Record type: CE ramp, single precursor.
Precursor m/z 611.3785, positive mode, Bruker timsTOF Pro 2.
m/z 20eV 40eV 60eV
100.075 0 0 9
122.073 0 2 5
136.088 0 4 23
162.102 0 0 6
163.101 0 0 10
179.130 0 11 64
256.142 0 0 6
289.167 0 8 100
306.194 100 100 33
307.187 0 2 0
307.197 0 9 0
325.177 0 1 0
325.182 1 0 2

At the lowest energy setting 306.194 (C15H24N5O2+) is the base peak; at the highest, 289.167 (C15H21N4O2+) is.
ADDUCT: [2M+H]+
FRAGMENTS: 306.194 C15H24N5O2+, 289.167 C15H21N4O2+, 179.130 C9H15N4+, 136.088 C7H10N3+
FORMULA: C15H23N5O2
SMILES: NCC1CCC(C(=O)N2CCCN(c3ncccn3)CC2)O1
